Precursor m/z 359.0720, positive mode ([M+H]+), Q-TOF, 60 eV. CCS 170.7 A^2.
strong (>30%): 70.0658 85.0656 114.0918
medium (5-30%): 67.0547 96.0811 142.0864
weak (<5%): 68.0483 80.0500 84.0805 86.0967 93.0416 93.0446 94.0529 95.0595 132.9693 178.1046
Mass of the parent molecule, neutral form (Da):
358.0641
Q: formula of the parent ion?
C13H20BrN4O3+
Interpreted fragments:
114.0918 C6H12NO+; 85.0656 C5H9O+; 70.0658 C4H8N+
Deduce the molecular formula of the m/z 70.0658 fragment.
C4H8N+
Which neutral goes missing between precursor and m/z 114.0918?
C7H8BrN3O2
Assigned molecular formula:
C13H19BrN4O3
How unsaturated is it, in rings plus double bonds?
6
Which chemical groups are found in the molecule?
amide, lactam, alcohol, pyrazole, aryl bromide
Connectivity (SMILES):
O=C(CN1CCCCC(O)C1=O)NCCn1cc(Br)cn1
Any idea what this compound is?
N-[2-(4-bromo-1H-pyrazol-1-yl)ethyl]-2-(3-hydroxy-2-oxoazepan-1-yl)acetamide
